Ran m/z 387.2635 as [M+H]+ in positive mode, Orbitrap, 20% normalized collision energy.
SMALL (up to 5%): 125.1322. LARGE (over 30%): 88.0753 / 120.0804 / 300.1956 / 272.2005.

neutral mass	386.2569
precursor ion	C23H35N2O3+
fragments	300.1956 C19H26NO2+, 272.2005 C18H26NO+, 125.1322 C9H17+, 120.0804 C8H10N+, 88.0753 C4H10NO+
neutral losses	C4H9NO (morpholine) to 300.1956
diagnostic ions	120.0804 = phenylalanine immonium
formula	C23H34N2O3
rdbe	8
groups	amide, benzene ring, morpholine
smiles	CC(C)C1CCC(C(=O)NC(Cc2ccccc2)C(=O)N2CCOCC2)CC1
